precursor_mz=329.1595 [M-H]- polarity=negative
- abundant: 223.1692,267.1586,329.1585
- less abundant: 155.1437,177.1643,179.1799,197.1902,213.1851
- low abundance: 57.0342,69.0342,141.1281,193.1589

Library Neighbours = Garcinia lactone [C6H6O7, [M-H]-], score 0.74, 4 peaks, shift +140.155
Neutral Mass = 330.1679
Candidate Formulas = C10H27N4O6P (-0.1 ppm), C15H29F3S2 (+1.5 ppm), C16H26O7 (-3.3 ppm), C12H22F4N4O2 (-3.4 ppm), C18H20F2N4 (+3.6 ppm); 24 CHNOPSFCl formulas within 5 ppm
Formula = C16H26O7
Precursor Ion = C16H25O7-
Fragments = 267.1586 C15H23O4-; 223.1692 C14H23O2-; 213.1851 C13H25O2-; 197.1902 C13H25O-; 177.1643 C13H21-; 155.1437 C10H19O-; 141.1281 C9H17O-; 57.0342 C3H5O-
Class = Tricarboxylic acids and derivatives
Smiles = CCCCCCCCCCC1C(=O)OC(C(=O)O)C1(O)C(=O)O
Instrument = Orbitrap ID-X
Collision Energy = 20% (normalized)
